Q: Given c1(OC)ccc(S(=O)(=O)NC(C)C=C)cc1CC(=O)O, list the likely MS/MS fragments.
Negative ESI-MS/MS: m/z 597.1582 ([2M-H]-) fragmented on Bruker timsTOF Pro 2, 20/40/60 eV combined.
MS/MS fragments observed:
185.998 82 C7H6O4S-
266.048 27 C12H12NO4S-
298.076 999 C13H16NO5S-
Ion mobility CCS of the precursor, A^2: 227.1
